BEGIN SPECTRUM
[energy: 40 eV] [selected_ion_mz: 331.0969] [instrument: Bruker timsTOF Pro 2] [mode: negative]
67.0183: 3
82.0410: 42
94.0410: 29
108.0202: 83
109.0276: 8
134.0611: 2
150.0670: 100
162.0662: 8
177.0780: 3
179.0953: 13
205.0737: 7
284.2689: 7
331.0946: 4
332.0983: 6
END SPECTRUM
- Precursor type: [M-H]-
- Neutral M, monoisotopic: 332.1040
- Label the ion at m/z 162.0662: C8H8N3O-
- What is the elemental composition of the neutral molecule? C16H17ClN4O2
- Calc. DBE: 10
- Structure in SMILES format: Cc1ccc(C(=O)N2CCC(C(=O)Nc3cn[nH]c3)C2)c(Cl)c1
